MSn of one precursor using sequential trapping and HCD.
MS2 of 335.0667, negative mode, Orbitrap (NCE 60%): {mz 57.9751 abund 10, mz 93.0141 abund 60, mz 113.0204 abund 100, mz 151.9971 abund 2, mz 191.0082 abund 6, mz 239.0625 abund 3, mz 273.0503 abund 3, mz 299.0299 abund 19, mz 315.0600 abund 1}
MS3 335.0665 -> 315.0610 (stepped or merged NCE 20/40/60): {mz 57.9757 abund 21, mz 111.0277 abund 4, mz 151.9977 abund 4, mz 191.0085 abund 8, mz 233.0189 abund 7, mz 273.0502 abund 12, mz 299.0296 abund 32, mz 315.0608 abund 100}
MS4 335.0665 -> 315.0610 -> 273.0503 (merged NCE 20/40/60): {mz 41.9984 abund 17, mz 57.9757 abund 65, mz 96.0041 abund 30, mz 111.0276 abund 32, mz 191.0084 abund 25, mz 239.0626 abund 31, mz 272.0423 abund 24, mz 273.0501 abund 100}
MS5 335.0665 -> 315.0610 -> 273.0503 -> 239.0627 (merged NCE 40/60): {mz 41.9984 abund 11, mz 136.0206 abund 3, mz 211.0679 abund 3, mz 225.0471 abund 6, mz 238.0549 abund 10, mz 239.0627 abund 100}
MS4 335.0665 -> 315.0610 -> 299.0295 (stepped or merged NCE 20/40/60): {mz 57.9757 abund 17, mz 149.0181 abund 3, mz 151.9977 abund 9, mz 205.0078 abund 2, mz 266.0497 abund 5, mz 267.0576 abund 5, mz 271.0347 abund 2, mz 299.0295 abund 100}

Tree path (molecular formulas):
C16H13F2N2O2S- -(FH)-> C16H12FN2O2S- -(C2H2O)-> C14H10FN2OS- -(H2S)-> C14H8FN2O-
C16H13F2N2O2S- -(FH)-> C16H12FN2O2S- -(CH4)-> C15H8FN2O2S-
Adduct	[M-H]-
Formula	C16H14F2N2O2S
Smiles	C1C(=O)c2sc(NC(=O)c3c(F)cccc3F)nc2CC1(C)C
